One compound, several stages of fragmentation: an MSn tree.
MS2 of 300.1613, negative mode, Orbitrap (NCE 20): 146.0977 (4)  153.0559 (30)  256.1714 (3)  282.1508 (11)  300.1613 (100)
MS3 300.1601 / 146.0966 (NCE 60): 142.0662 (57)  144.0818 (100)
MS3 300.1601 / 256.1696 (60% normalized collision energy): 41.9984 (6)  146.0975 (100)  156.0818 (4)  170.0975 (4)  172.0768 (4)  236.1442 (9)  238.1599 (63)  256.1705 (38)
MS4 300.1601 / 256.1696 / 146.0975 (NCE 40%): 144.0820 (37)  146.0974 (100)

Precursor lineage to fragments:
C18H22NO3-, minus C8H10O3 gives C10H12N-
C18H22NO3-, minus CO2 gives C17H22NO-, minus C7H10O gives C10H12N-
1. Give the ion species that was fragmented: [M-H]-
2. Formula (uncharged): C18H23NO3
3. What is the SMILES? O=C(O)C1CCCCC1C(=O)Nc1cccc2c1CCCC2
4. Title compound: 2-(5,6,7,8-tetrahydronaphthalen-1-ylcarbamoyl)cyclohexanecarboxylic acid
